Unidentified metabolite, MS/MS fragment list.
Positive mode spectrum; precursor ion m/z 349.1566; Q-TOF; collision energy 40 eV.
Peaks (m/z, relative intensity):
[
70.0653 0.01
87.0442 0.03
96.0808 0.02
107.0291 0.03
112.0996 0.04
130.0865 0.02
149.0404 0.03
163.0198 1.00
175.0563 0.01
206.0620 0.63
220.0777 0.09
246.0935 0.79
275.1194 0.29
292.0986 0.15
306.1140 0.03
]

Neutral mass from [M+H]+: 349.1566 - 1.0073 = 348.1493 Da.
69 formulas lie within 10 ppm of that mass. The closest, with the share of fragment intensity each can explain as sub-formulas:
C11H21FN8O2S +0.3 ppm, 100%
C10H23ClF2N6O3 +1.4 ppm, 98%
C9H23F2N6O4P +1.9 ppm, 99%
C18H21FN2O4 +2.3 ppm, 100%
Result: C18H21FN2O4 (+2.3 ppm, RDBE 9). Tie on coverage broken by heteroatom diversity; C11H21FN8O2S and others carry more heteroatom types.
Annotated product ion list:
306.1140 C16H17FNO4+, loss of C2H5N
292.0986 C15H15FNO4+, loss of C3H7N
275.1194 C15H16FN2O2+, loss of C3H6O2
246.0935 C14H13FNO2+, loss of C4H9NO2
220.0777 C12H11FNO2+, loss of C6H11NO2
206.0620 C11H9FNO2+, loss of C7H13NO2
163.0198 C9H4FO2+, loss of C9H18N2O2
112.0996 C6H12N2+, loss of C12H10FO4
107.0291 C7H4F+, loss of C11H18N2O4
Which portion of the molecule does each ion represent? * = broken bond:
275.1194 *CN1CCN(C(=O)c2cc3cc(F)ccc3o2)CC1C
246.0935 *CCN(CC(*)C)C(=O)c1cc2cc(F)ccc2o1
163.0198 *C(=O)c1cc2cc(F)ccc2o1
112.0996 *CN1CCN(*)CC1C
Spectrum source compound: COC(=O)CCN1CCN(C(=O)c2cc3cc(F)ccc3o2)CC1C, C18H21FN2O4.
